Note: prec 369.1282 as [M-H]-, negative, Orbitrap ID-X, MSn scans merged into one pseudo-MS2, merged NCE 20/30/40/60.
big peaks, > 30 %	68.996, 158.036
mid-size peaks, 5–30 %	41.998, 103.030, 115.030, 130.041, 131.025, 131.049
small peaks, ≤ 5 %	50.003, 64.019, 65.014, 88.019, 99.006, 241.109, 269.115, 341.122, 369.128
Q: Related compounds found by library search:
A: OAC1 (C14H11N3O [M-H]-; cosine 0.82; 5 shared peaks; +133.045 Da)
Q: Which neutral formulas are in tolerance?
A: C11H22F4N2O7 (-2.3 ppm), C15H17F3N6O2 (-2.8 ppm), C15H29Cl2N2O2P (+3.0 ppm), C16H26F3O2PS (+3.1 ppm); 50 CHNOPSFCl formulas within 5 ppm
Q: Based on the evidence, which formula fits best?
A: C15H17F3N6O2
Q: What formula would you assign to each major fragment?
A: 131.025 C7H3N2O-, 130.041 C7H4N3-, 115.030 C7H3N2-, 68.996 CF3-, 41.998 CNO-
Q: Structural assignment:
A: O=C(Nc1ccc(-n2cnnn2)cc1)N1CCCC(OCC(F)(F)F)C1
